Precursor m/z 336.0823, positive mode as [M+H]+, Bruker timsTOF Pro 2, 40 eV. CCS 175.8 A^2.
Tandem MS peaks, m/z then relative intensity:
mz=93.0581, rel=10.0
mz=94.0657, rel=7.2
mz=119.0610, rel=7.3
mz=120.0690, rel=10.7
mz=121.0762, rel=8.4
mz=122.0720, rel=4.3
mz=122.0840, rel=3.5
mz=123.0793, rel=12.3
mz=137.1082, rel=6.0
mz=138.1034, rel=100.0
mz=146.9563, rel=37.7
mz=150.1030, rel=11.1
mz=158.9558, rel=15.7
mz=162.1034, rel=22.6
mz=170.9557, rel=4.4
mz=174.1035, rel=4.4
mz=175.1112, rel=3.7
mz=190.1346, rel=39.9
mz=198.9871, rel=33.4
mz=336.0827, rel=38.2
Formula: C14H18BrN5
Smiles: CC(C)c1nccc(NCC2(n3cc(Br)cn3)CC2)n1
Name: N-{[1-(4-bromo-1H-pyrazol-1-yl)cyclopropyl]methyl}-2-(propan-2-yl)pyrimidin-4-amine
